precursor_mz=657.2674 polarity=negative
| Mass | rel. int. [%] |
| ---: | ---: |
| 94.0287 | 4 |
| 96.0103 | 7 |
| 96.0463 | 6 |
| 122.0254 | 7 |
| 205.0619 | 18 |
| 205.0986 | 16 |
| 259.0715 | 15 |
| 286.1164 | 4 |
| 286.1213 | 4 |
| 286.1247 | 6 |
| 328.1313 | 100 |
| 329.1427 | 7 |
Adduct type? [2M-H]-
So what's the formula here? C17H19N3O4
RDB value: 10
Can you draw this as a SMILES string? Cc1cc(CC(=O)N2CCN(C(=O)c3cccc(O)c3)CC2)no1
MS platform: Bruker timsTOF Pro 2
Collision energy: 40 eV
CCS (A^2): 245.5
